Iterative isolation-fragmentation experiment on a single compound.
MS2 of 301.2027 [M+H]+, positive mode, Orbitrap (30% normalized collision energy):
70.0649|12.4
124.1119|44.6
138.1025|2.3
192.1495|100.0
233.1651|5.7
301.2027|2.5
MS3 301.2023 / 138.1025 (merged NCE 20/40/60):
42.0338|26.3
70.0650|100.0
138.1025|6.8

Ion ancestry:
C17H25N4O+, minus C10H13NO gives C7H12N3+
formula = C17H24N4O
smiles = Cc1cccc(OCC2CCCN(CCn3cccn3)C2)n1
name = 2-methyl-6-({1-[2-(1H-pyrazol-1-yl)ethyl]piperidin-3-yl}methoxy)pyridine
